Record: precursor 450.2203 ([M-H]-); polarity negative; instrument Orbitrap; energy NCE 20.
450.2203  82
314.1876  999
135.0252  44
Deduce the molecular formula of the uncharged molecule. C26H30FN3O3
Fragment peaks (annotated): 314.1876 C18H24N3O2-, 135.0252 C8H4FO-
Enter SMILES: O=C(NC(CN1CCCC1=O)c1ccccc1)C1CCCN(C(=O)Cc2ccc(F)cc2)C1
